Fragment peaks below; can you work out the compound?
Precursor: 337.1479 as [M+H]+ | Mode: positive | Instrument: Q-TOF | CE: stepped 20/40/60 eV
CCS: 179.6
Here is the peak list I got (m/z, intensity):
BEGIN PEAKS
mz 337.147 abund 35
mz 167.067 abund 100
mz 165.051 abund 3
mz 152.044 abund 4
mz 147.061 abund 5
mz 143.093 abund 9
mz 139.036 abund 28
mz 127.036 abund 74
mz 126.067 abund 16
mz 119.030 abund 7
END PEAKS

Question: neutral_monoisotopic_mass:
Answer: 336.1398
Question: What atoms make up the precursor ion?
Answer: C16H19F2N4O2+
Question: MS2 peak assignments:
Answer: 167.067 C10H9F2+, 139.036 C8H5F2+, 127.036 C7H5F2+
Question: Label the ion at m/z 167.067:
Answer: C10H9F2+
Question: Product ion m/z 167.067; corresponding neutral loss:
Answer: C6H10N4O2
Question: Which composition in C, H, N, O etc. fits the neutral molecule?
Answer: C16H18F2N4O2
Question: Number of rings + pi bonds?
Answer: 9
Question: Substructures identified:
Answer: amide; benzene ring; aryl fluoride
Question: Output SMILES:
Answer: O=C(NCCCc1nc(=O)[nH][nH]1)C1(c2ccc(F)cc2F)CCC1
Question: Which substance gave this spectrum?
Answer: 1-(2,4-difluorophenyl)-N-[3-(5-oxo-2,5-dihydro-1H-1,2,4-triazol-3-yl)propyl]cyclobutane-1-carboxamide
